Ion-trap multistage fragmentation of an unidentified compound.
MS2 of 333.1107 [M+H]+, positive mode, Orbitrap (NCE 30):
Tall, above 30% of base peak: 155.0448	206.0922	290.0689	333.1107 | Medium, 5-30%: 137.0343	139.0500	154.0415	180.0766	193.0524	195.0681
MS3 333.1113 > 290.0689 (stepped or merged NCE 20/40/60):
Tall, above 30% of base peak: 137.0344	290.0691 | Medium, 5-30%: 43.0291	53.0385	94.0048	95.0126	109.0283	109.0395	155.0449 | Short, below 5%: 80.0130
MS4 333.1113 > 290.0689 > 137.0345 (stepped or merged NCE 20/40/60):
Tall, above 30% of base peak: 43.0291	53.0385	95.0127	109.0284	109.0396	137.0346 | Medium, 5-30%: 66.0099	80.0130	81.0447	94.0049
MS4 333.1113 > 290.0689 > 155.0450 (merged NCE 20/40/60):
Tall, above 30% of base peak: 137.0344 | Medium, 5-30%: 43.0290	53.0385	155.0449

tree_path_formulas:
C16H18ClN4O2+ -(C2H5N)-> C14H13ClN3O2+ -(C8H8ClN)-> C6H5N2O2+
1. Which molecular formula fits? C16H17ClN4O2
2. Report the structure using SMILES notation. N1(C(=O)c2ccc(=O)n(C)n2)CCN(c2ccccc2Cl)CC1
